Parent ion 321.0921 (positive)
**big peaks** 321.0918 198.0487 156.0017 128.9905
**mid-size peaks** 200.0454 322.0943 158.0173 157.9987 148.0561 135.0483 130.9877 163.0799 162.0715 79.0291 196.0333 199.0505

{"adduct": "[M+H]+", "formula": "C15H14ClFN4O", "precursor_ion": "C15H15ClFN4O+", "rdbe": "10", "smiles": "O=C(NC1CCN(c2ccc(Cl)c(F)c2)C1)c1cnccn1", "instrument": "Bruker timsTOF Pro 2", "collision_energy": "stepped 20/40/60 eV", "ccs": "171.2"}
